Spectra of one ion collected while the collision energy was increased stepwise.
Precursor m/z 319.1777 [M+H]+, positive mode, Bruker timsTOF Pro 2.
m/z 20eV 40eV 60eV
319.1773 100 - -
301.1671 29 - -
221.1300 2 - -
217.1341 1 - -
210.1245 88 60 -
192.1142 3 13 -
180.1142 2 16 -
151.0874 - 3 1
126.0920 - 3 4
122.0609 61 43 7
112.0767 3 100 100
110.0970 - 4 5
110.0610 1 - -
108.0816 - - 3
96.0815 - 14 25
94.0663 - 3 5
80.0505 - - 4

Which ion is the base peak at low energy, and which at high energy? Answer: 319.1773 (C16H23N4O3+) and 112.0767 (C6H10NO+), respectively.
Interpreted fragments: 301.1671 C16H21N4O2+, 210.1245 C10H16N3O2+, 192.1142 C10H14N3O+, 180.1142 C9H14N3O+, 122.0609 C7H8NO+, 112.0767 C6H10NO+, 96.0815 C6H10N+
Suggest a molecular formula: C16H22N4O3
Connectivity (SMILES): Cc1noc(CC2(O)CCCN(Cc3ncc(C4CC4)o3)C2)n1
